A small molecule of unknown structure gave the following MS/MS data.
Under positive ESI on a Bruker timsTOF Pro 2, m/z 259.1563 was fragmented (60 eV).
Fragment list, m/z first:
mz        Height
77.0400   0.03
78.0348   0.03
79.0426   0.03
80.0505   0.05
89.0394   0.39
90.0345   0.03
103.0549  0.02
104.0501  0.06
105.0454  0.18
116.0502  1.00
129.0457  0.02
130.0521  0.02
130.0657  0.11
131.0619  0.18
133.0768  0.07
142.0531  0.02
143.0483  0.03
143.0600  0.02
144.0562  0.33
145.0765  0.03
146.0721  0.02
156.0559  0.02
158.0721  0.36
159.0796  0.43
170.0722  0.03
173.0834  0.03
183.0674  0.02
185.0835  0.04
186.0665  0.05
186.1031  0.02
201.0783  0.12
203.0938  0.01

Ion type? [M+H]+
Calc. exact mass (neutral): 258.1481
Elemental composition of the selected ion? C14H19N4O+
What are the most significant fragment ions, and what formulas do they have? 201.0783 C10H9N4O+; 186.0665 C10H8N3O+; 158.0721 C9H8N3+; 144.0562 C8H6N3+; 80.0505 C5H6N+
Peak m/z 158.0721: C9H8N3+
For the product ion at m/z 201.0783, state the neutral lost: C4H10
Assigned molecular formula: C14H18N4O
RDBE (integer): 8
Functional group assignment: amide; pyridine; pyrazole
SMILES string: O=C(NCC(C)C)c1cn(C)nc1-c1ccncc1
